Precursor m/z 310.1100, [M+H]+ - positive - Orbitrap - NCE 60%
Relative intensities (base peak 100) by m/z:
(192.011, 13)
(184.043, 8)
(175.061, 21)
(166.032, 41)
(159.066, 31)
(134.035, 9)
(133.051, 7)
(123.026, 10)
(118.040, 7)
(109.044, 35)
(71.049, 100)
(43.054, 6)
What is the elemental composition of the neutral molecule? C15H19NO4S. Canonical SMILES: CCOC(=O)c1c(NC(=O)C2CCCO2)sc2c1CCC2.
